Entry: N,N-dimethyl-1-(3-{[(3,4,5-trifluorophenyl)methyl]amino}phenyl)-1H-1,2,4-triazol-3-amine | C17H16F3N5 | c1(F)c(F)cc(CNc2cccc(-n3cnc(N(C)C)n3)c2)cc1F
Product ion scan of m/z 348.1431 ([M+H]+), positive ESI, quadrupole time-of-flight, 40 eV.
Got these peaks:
High (>30%): [203.117]
Mid (5-30%): [145.027 176.107 188.094 332.113 333.120 348.144]
Low (<5%): [148.100 160.088 175.109 293.127]
Collision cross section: 181.4
